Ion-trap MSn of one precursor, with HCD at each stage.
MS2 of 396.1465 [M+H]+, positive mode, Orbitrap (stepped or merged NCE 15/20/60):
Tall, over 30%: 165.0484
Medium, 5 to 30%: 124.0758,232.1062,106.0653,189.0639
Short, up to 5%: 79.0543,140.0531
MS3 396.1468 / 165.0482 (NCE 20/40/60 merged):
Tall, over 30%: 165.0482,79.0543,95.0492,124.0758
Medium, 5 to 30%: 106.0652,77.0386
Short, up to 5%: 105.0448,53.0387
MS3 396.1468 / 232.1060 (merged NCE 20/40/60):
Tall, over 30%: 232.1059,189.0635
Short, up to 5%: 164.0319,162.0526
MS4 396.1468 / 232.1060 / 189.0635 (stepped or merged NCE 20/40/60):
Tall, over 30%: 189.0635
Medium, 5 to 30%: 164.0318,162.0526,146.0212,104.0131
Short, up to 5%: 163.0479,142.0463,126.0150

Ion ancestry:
C18H21F3N5S+, minus C10H12F3N3 gives C8H9N2S+
C18H21F3N5S+, minus C8H8N2S gives C10H13F3N3+, minus C2H5N gives C8H8F3N2+
- MolecularFormula: C18H20F3N5S
- Any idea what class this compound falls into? Piperazines
- Tentative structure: c1c(C)cc(NC(=S)N2CCN(c3ccc(C(F)(F)F)cn3)CC2)nc1C
